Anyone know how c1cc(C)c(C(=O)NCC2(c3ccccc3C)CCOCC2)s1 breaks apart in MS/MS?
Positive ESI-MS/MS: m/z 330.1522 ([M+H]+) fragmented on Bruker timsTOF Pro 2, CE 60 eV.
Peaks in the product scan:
peaks = [(97.0109,21,"C5H5S+"),(105.0703,7,"C8H9+"),(125.0061,100,"C6H5OS+"),(128.0625,5,"C10H8+"),(141.0701,2,"C11H9+")]
Collision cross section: 175.6
